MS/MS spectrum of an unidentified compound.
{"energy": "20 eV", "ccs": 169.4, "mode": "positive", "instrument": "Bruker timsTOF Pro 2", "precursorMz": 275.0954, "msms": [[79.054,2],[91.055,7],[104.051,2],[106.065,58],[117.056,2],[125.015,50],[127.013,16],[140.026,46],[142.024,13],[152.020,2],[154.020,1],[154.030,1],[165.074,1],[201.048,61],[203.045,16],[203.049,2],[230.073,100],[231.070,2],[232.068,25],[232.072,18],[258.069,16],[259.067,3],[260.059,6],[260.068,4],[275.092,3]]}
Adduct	[M+H]+
Neutral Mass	274.0873
Precursor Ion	C15H16ClN2O+
Neutral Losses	H3N (ammonia) to 258.069, CH3NO (formamide (or NH3 + CO)) to 230.073
Formula	C15H15ClN2O
Name	2-amino-N-[(4-chlorophenyl)methyl]-2-phenylacetamide
Smiles	NC(C(=O)NCc1ccc(Cl)cc1)c1ccccc1
